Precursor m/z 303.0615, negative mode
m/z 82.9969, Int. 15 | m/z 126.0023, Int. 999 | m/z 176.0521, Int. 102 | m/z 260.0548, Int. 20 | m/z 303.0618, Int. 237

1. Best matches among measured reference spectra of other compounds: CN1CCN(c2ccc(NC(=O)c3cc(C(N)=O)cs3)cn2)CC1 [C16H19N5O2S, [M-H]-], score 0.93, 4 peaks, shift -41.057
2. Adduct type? [M-H]-
3. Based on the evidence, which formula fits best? C15H13FN2O2S
4. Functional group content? amide, benzene ring, thiophene, aryl fluoride
5. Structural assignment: NC(=O)c1csc(C(=O)NC2(c3cccc(F)c3)CC2)c1
6. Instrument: Bruker timsTOF Pro 2
7. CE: 20 eV
8. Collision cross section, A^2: 172.4
